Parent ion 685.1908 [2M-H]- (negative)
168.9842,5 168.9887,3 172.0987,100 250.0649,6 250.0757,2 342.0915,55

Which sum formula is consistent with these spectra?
C16H19ClFNO4
Fragmentation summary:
342.0915 C16H18ClFNO4-, 172.0987 C8H14NO3-
Resolved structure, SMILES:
O=C(O)CCN(CC1CCCO1)C(=O)Cc1c(F)cccc1Cl
MS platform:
Bruker timsTOF Pro 2
Which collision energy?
20/40/60 eV combined
Collision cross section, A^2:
257.5
